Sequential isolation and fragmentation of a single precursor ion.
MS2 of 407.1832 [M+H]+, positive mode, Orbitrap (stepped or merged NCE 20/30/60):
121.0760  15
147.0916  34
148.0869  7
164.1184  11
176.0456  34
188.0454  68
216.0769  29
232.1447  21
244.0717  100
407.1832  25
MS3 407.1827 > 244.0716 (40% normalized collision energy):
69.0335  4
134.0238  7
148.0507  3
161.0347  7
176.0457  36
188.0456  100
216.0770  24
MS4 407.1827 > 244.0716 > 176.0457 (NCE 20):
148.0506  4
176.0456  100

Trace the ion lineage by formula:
C21H23N6O3+ -(C9H13N3)-> C12H10N3O3+ -(C4H4O)-> C8H6N3O2+
Formula: C21H22N6O3
Smiles: O=C(CCCn1ncn2c(cc3occc32)c1=O)N1CCN(c2ccccn2)CC1
Name: 7-{4-OXO-4-[4-(2-PYRIDYL)PIPERAZINO]BUTYL}FURO[2',3':4,5]PYRROLO[1,2-D][1,2,4]TRIAZIN-8(7H)-ONE
